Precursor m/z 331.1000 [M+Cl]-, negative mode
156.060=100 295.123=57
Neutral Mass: 296.1307
Formula: C13H20N4O2S
Smiles: CC(C)(C)c1nsc(NC(=O)NC2C=CC(CO)C2)n1
Instrument: Orbitrap ID-X
Collision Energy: 20% (normalized)
